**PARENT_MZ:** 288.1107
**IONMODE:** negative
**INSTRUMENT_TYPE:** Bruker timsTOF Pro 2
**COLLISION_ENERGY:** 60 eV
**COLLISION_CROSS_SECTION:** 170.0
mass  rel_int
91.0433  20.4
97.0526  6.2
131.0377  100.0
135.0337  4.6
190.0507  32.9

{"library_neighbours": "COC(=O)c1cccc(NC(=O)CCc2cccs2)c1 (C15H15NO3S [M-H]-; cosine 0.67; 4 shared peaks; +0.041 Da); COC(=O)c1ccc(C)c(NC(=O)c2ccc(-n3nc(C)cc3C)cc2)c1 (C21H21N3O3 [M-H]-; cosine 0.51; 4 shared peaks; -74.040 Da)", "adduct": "[M-H]-", "candidate_formulas": "C13H15N5O3 (+1.7 ppm), C11H20N3O4P (-4.0 ppm), C13H18ClF2N3 (+7.8 ppm), C8H21FN3O5P (-8.0 ppm), C9H21ClFN3O4 (-8.6 ppm); 26 CHNOPSFCl formulas within 10 ppm", "formula": "C13H15N5O3", "precursor_ion": "C13H14N5O3-", "fragments": "190.0507 C10H8NO3-, 97.0526 C3H5N4-, 91.0433 C6H5N-", "smiles": "C(=O)(OC)c1ccc(NC(=O)Cn2nnnc2CC)cc1"}
